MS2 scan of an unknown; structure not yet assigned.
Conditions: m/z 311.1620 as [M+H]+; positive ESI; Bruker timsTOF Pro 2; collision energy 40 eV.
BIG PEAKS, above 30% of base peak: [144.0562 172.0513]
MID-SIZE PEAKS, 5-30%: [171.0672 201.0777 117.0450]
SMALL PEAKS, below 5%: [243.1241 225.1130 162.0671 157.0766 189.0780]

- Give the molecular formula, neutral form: C16H18N6O
- Structure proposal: CC(CNC(=O)c1cccc(-n2cccn2)n1)Cn1ccnc1
